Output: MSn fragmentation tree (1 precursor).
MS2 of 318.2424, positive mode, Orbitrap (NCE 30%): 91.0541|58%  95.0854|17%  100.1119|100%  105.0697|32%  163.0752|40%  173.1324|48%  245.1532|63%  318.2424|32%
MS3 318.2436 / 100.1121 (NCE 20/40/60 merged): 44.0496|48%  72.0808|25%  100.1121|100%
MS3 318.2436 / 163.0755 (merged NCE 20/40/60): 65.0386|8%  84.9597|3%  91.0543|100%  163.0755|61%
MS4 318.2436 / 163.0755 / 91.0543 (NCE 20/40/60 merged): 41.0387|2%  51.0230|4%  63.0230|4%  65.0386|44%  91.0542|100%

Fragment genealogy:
C20H32NO2+, minus C14H18O2 gives C6H14N+
C20H32NO2+, minus C10H21N gives C10H11O2+, minus C3H4O2 gives C7H7+
- Anyone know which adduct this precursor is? [M+H]+
- Neutral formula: C20H31NO2
- Report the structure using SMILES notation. CCN(CC)CCOC(=O)C(c1ccccc1)C1CCCCC1
- Record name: drofenine
